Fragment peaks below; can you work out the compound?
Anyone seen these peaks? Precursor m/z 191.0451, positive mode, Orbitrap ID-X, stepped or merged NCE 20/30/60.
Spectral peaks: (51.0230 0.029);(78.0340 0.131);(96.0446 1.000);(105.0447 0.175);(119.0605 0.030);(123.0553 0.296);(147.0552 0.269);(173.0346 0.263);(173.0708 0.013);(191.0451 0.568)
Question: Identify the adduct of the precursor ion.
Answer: [M+H]+
Question: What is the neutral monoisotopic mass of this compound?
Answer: 190.0378
Question: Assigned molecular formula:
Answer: C9H6N2O3
Question: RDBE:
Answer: 8
Question: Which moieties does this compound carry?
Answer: carboxylic acid, pyridine, pyrimidine
Question: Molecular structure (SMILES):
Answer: c1(=O)c(C(=O)O)cnc2ccccn12
